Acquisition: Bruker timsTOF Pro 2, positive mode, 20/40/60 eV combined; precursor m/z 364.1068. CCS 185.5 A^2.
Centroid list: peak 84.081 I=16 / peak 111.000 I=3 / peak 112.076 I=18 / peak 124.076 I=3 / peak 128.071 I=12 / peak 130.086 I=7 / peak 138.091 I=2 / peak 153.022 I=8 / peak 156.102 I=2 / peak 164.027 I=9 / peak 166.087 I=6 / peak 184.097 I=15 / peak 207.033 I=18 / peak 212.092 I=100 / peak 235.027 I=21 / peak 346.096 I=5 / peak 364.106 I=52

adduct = [M+H]+
neutral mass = 363.0986
formula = C17H18ClN3O4
diagnostic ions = 84.081 = tetrahydropyridinium (piperidine type)
rdbe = 10
smiles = O=C(O)C1CCCN(C(=O)CCc2nc(-c3ccc(Cl)cc3)no2)C1
